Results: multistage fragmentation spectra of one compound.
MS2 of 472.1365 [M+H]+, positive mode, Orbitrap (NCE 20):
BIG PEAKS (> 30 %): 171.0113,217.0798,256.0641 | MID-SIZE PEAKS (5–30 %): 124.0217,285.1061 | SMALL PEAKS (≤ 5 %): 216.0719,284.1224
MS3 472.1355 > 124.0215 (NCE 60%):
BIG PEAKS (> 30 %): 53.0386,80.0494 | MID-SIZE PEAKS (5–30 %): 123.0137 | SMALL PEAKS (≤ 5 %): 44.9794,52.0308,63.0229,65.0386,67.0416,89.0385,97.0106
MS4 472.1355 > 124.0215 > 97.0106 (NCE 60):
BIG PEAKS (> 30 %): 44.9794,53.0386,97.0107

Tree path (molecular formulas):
C23H26N3O4S2+ -(C17H20N2O4S)-> C6H6NS+ -(CHN)-> C5H5S+
Question: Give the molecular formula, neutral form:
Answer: C23H25N3O4S2
Question: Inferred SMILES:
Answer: COc1ccc(S(=O)(=O)NCCCC(=O)Nc2ccc(Sc3ccc(N)cc3)cc2)cc1
Question: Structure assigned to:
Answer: BI-6C9
